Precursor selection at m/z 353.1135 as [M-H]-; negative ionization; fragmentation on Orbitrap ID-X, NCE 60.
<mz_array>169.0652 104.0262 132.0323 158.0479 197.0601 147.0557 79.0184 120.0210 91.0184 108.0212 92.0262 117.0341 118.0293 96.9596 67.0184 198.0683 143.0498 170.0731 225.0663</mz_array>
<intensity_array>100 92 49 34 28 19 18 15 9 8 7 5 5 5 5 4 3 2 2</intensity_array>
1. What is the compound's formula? C19H18N2O5
2. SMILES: COc1ccc(C2=NN(C(=O)C3CC3C(=O)O)C(c3ccco3)C2)cc1
